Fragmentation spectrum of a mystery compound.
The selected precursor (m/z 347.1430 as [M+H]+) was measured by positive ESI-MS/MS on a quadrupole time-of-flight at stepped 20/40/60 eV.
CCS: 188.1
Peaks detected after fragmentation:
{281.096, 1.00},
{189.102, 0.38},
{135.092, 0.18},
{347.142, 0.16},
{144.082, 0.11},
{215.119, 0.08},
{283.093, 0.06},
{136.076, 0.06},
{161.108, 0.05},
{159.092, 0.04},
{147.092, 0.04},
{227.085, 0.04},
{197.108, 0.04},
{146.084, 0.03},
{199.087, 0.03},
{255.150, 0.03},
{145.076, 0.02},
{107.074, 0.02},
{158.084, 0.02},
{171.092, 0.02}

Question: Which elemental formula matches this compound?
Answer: C18H22N2O3S
Question: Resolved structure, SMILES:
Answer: O=S1(=O)CCCN1c1cc(NC(=O)C2CC3C=CC2C3)ccc1C
